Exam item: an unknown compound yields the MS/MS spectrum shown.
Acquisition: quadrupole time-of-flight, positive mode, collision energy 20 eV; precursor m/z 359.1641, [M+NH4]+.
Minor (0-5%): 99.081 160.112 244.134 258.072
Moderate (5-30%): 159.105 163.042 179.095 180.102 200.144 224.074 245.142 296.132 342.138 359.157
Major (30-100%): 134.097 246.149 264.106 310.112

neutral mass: 341.1297
precursor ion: C16H27N2O5S+
fragments: 342.138 C16H24NO5S+, 310.112 C15H20NO4S+, 296.132 C15H22NO3S+, 264.106 C14H18NO2S+, 224.074 C11H14NO2S+, 180.102 C10H14NO2+, 179.095 C10H13NO2+, 134.097 C9H12N+
neutral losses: H3N (ammonia from the adduct) to 342.138
formula: C16H23NO5S
rdbe: 6
groups: carboxylic acid; methoxy; aniline nitrogen; sulfonamide; benzene ring
smiles: COC1(CS(=O)(=O)Nc2ccc(C(C)(C)C(=O)O)cc2)CCC1
